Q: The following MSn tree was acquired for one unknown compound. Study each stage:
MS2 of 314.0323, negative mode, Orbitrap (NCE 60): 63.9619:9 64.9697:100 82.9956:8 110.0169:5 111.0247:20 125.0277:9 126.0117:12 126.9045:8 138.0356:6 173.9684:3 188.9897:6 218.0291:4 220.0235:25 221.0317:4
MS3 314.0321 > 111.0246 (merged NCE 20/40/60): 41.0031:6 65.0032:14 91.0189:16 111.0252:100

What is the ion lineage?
C13H13FNO3S2- -(C7H9NO2S2)-> C6H4FO-
Adduct: [M-H]-
Formula: C13H14FNO3S2
Smiles: CCOc1ccc(S(=O)(=O)NCc2ccsc2)cc1F
